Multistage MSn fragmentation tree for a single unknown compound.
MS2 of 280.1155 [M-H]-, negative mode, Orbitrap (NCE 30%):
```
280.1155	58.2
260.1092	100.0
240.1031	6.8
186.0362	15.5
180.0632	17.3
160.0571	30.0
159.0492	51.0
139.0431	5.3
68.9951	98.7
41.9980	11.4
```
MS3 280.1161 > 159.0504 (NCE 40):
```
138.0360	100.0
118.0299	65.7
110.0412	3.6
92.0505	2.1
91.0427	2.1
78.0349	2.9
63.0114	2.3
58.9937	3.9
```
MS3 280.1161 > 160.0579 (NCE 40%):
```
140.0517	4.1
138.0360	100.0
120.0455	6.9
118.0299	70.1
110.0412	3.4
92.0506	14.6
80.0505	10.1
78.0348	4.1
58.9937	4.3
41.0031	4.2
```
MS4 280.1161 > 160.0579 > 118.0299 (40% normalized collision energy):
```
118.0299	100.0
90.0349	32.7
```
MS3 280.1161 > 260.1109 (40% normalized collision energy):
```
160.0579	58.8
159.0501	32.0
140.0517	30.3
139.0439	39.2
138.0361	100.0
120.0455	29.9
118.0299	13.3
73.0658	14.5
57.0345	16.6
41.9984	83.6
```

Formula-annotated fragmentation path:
C12H17F3NO3- -(C5H10FO2)-> C7H7F2NO-
C12H17F3NO3- -(C5H9FO2)-> C7H8F2NO- -(F2H4)-> C7H4NO-
C12H17F3NO3- -(FH)-> C12H16F2NO3-
formula	C12H18F3NO3
smiles	CC(C)(C)OC(=O)N1CCC(C(=O)C(F)(F)F)CC1
